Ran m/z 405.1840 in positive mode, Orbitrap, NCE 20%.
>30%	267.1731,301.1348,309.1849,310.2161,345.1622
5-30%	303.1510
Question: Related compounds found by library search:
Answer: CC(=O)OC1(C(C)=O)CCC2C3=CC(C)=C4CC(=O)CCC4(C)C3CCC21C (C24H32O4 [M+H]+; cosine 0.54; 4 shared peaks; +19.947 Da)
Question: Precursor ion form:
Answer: [M+H]+
Question: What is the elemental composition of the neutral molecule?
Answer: C23H29ClO4
Question: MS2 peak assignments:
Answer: 345.1622 C21H26ClO2+; 309.1849 C21H25O2+; 303.1510 C19H24ClO+; 301.1348 C19H22ClO+
Question: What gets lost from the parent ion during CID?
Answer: C2H4O2 (acetic acid) to 345.1622
Question: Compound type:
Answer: Pregnane steroids
Question: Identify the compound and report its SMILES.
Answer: CC(=O)OC1(C(C)=O)CCC2C3C=C(Cl)C4=CC(=O)CCC4(C)C3CCC21C
Question: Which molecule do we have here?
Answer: chlormadinone acetate
